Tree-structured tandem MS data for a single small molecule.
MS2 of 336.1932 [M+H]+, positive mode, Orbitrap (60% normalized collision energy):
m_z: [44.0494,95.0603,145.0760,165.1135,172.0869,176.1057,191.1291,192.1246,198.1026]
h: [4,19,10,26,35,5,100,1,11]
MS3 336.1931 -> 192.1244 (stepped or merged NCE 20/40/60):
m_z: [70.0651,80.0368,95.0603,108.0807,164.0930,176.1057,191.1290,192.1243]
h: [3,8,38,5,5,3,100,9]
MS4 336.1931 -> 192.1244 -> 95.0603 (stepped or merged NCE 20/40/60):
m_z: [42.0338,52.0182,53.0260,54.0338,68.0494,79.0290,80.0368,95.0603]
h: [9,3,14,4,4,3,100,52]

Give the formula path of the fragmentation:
C18H22N7+ -(C9H8N2)-> C9H14N5+
formula: C18H21N7
smiles: CN(C)c1cc(N2CCN(c3ncnc4ccccc34)CC2)ncn1
